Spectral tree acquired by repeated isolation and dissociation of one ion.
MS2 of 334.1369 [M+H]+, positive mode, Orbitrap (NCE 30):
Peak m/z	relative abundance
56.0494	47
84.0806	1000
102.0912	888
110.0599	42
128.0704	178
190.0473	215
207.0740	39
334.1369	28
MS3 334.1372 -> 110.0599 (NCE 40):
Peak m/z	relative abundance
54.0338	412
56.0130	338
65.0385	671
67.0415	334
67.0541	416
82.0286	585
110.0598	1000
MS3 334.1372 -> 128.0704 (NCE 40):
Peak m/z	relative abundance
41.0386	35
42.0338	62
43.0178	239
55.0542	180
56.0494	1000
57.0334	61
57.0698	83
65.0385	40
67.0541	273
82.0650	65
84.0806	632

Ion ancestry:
C14H19F3N3O3+ -(C8H11F3N2O2)-> C6H8NO+
C14H19F3N3O3+ -(C8H9F3N2O)-> C6H10NO2+
1. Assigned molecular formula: C14H18F3N3O3
2. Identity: 3-hydroxy-N-{[2-(2,2,2-trifluoroethoxy)pyridin-3-yl]methyl}piperidine-1-carboxamide
3. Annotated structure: O=C(NCc1cccnc1OCC(F)(F)F)N1CCCC(O)C1
